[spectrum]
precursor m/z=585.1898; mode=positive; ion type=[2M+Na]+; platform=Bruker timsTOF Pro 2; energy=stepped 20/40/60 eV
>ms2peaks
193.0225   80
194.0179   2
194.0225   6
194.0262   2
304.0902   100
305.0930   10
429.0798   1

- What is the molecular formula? C12H15N3O5
- Formula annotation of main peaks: 304.0902 C12H15N3NaO5+
- Identify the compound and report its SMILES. CC(C(=O)O)N(C(=O)c1c[nH]c(=O)n(C)c1=O)C1CC1
